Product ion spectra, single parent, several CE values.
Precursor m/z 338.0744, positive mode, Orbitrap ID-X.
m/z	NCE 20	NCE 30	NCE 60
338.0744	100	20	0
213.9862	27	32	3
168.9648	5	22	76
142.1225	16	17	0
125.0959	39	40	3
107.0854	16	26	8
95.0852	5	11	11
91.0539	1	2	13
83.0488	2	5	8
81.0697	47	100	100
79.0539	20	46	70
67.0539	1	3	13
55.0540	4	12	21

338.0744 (C16H21BrNO2+) is most intense at low collision energy but is overtaken by 81.0697 (C6H9+) at high collision energy.
1. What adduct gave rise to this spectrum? [M+H]+
2. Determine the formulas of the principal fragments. 213.9862 C8H9BrNO+, 168.9648 C7H6Br+, 142.1225 C8H16NO+, 125.0959 C8H13O+, 107.0854 C8H11+, 95.0852 C7H11+, 91.0539 C7H7+, 81.0697 C6H9+
3. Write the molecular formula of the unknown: C16H20BrNO2
4. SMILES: O=C(Cc1ccc(Br)cc1)NC1CCC12CCOCC2
